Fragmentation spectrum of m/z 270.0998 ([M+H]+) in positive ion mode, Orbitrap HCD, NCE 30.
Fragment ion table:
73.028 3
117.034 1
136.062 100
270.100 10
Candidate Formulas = C10H12FN5O3 (+0.4 ppm), C11H16N3O3P (-1.5 ppm), C12H16ClN3O2 (-2.2 ppm), C7H13F2N5O4 (-3.9 ppm); 9 CHNOPSFCl formulas within 5 ppm
Formula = C10H12FN5O3
Fragments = 136.062 C5H6N5+
Rdbe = 7
Smiles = Nc1ncnc2c1ncn2C1OC(CO)C(O)C1F
